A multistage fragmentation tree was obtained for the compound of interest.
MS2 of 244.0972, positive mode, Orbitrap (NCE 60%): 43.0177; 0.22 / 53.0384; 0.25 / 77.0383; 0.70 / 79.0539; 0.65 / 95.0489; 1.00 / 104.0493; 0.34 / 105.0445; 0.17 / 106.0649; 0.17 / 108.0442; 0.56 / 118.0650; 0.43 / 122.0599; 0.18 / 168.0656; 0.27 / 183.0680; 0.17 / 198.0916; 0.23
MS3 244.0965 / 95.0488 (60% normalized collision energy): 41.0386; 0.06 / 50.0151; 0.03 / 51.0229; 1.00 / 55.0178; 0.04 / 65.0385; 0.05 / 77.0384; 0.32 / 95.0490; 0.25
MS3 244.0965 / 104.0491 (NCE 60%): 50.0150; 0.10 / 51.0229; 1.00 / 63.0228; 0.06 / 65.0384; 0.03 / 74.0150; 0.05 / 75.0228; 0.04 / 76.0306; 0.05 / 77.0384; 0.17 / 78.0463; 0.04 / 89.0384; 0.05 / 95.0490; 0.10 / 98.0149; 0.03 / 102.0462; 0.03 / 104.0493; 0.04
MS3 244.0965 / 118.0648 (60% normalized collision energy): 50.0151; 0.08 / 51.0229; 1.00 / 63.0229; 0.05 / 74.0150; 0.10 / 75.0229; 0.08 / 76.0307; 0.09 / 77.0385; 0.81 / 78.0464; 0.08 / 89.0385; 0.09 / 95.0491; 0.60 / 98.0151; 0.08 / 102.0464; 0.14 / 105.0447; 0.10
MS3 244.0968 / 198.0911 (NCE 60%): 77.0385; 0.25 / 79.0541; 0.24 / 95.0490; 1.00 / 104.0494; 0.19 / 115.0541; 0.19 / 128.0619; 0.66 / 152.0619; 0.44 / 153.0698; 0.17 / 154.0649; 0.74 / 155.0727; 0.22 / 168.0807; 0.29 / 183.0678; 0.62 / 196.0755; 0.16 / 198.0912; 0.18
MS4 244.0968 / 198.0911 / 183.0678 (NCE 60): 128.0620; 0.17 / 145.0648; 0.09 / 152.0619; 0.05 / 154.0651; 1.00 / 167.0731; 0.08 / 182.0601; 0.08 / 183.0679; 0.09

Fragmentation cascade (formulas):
C14H14NO3+, minus C7H8O3 gives C7H6N+
C14H14NO3+, minus CH2O2 gives C13H12NO+, minus CH3 gives C12H9NO+
Adduct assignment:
[M+H]+
Formula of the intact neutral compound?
C14H13NO3
Can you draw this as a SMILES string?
Cc1cc(=O)n(-c2ccccc2)c(C)c1C(=O)O
